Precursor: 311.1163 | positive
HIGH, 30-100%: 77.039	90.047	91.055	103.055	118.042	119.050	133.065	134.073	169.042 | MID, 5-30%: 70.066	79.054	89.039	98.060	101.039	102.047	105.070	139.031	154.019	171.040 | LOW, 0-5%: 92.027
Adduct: [M+H]+
Candidate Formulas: C10H16F2N4O5 (+0.5 ppm), C15H19ClN2O3 (+1.9 ppm), C13H24ClO4P (-3.4 ppm), C13H18ClF3N2O (+9.8 ppm), C11H20F5O2P (-9.9 ppm); 46 CHNOPSFCl formulas within 10 ppm
Formula: C15H19ClN2O3
Precursor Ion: C15H20ClN2O3+
Smiles: c1(OC)ccc(CCNC(=O)C2CC(=O)N(C)C2)c(Cl)c1
Instrument: Bruker timsTOF Pro 2
Collision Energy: 60 eV
Ccs: 160.9
